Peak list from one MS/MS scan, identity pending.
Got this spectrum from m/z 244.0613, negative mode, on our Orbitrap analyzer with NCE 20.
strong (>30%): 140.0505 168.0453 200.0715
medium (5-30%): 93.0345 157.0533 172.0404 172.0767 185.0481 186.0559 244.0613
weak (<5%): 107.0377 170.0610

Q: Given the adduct [M-H]-, what is the neutral mass? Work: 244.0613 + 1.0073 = 245.0686 Da.
At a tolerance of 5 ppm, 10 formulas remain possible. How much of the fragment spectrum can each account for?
C11H13F2NOS -0.1 ppm, 20%
C13H11NO4 -0.9 ppm, 100%
C5H13ClFN5O3 -2.1 ppm, 79%
C7H12N5O3P +3.3 ppm, 64%
C14H12FNS +4.6 ppm, 12%
Result: C13H11NO4 explains the most MS/MS signal at -0.9 ppm, RDBE 9.
Given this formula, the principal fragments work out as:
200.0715 C12H10NO2-, loss of carbon dioxide (CO2)
186.0559 C11H8NO2-, loss of C2H2O2
185.0481 C11H7NO2-, loss of C2H3O2
168.0453 C11H6NO-, loss of C2H4O3
157.0533 C10H7NO-, loss of C3H3O3
140.0505 C10H6N-, loss of C3H4O4
93.0345 C6H5O-, loss of C7H5NO3
Which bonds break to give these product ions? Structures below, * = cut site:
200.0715 *c1ccc(=O)n(-c2ccccc2OC)c1
186.0559 *Oc1ccccc1-n1cc(*)ccc1=O
185.0481 *Oc1ccccc1-n1cc(*)ccc1=O
168.0453 *c1ccc(=O)n(-c2ccccc2*)c1
ID: COc1ccccc1-n1cc(C(=O)O)ccc1=O  FORMULA: C13H11NO4
